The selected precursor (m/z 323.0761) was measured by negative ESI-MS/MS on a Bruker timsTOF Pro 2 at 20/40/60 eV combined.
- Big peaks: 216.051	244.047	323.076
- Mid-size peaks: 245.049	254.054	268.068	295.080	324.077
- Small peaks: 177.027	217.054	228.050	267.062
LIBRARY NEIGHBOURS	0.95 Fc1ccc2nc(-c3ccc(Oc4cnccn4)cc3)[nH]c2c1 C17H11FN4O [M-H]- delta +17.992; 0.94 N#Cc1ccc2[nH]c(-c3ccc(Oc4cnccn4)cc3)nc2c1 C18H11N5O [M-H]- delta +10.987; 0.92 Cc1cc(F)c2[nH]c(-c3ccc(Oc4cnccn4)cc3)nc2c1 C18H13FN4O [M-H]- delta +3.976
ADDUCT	[M-H]-
NEUTRAL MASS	324.0823
CANDIDATE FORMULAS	C16H17FO4S (+0.7 ppm), C17H10F2N4O (+3.4 ppm), C16H12N4O4 (-7.6 ppm), C12H13FN6O2S (+9.0 ppm); 75 CHNOPSFCl formulas within 10 ppm
FORMULA	C17H10F2N4O
FRAGMENTS	295.080 C16H9F2N4-, 244.047 C13H6F2N2O-, 216.051 C12H6F2N2-
SMILES	Fc1cc2nc(-c3ccc(Oc4cnccn4)cc3)[nH]c2cc1F
